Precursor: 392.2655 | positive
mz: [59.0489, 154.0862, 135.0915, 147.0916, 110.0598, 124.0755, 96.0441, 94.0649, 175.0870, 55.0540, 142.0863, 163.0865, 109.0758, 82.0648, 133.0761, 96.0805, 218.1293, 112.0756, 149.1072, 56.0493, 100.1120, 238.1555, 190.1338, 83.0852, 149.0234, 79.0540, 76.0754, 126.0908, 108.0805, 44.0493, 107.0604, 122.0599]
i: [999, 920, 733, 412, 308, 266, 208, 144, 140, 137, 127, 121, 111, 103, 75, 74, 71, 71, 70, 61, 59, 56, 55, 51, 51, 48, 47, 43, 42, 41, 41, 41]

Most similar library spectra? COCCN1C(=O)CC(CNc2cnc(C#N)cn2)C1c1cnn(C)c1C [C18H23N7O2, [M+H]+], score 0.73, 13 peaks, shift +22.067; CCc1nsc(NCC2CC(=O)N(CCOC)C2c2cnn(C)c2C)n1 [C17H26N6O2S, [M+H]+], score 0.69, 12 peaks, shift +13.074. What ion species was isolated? [M+H]+. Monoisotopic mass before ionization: 391.2583. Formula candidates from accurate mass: C18H35F2N5S (+0.3 ppm), C20H33N5O3 (-0.3 ppm), C20H36ClF2N3 (+4.2 ppm); 11 CHNOPSFCl formulas within 5 ppm. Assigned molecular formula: C20H33N5O3. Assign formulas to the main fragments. 154.0862 C8H12NO2+, 147.0916 C9H11N2+, 135.0915 C8H11N2+, 124.0755 C7H10NO+, 110.0598 C6H8NO+, 96.0441 C5H6NO+, 94.0649 C6H8N+, 59.0489 C3H7O+. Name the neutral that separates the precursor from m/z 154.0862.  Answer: C12H22N4O. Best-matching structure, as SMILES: CCC1(C)CN(C(=O)NCC2CC(=O)N(CCOC)C2c2cnn(C)c2C)C1. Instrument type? Orbitrap ID-X. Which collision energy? NCE 60.
